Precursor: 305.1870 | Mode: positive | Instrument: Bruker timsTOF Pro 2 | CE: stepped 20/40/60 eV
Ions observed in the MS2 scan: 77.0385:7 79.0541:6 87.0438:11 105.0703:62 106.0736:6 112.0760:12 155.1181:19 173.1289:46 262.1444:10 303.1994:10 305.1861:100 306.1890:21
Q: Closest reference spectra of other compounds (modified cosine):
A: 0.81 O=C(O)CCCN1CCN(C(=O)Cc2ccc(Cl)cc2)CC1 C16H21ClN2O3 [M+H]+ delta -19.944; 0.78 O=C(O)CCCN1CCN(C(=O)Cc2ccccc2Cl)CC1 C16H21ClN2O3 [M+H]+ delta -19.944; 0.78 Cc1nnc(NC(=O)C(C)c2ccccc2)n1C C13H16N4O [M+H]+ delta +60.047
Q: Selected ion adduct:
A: [M+H]+
Q: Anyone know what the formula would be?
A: C17H24N2O3
Q: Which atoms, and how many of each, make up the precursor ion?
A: C17H25N2O3+
Q: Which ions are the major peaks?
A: 173.1289 C8H17N2O2+, 155.1181 C8H15N2O+, 112.0760 C6H10NO+, 105.0703 C8H9+, 87.0438 C4H7O2+
Q: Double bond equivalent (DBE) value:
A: 7
Q: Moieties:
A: carboxylic acid, amide, tertiary amine, benzene ring, piperazine
Q: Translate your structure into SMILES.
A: Cc1ccccc1CC(=O)N1CCN(CCCC(=O)O)CC1
